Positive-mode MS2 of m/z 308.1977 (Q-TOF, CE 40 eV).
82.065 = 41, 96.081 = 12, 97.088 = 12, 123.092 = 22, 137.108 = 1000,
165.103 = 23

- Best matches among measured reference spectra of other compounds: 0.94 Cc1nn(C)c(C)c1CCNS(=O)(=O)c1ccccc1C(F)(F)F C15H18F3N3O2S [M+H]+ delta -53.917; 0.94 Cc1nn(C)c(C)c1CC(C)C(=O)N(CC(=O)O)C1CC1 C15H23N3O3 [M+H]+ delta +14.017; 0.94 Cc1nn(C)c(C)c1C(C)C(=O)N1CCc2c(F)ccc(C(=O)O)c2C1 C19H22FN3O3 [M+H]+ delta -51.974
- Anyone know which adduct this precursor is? [M+H]+
- Formula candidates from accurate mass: C14H30NO4P (-2.7 ppm), C16H25N3O3 (+2.7 ppm), C10H26N7O2P (+6.1 ppm), C9H22FN9O2 (+7.7 ppm), C16H28ClF2N (+8.4 ppm); 14 CHNOPSFCl formulas within 10 ppm
- what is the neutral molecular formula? C16H25N3O3
- Anyone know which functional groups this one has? carboxylic acid; amide; pyrazole
- Can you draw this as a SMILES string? C(C)(C(=O)N(CC(C)C(=O)O)C1CC1)c1c(C)nn(C)c1C
